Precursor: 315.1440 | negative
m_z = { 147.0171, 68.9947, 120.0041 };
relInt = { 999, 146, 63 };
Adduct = [M-H]-
Neutral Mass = 316.1511
Candidate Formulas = C14H19F3N4O (+0.6 ppm), C14H27F3S2 (+2.1 ppm), C10H26FN4O2PS (+4.6 ppm); 40 CHNOPSFCl formulas within 10 ppm
Formula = C14H19F3N4O
Fragments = 147.0171 C5H2F3N2-, 68.9947 CF3-
Smiles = C1CCCN(CC)C1CNC(=O)c1cnc(C(F)(F)F)nc1
Name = N-[(1-ethylpiperidin-2-yl)methyl]-2-(trifluoromethyl)pyrimidine-5-carboxamide
Instrument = Bruker timsTOF Pro 2
Collision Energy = 60 eV
Ccs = 183.9
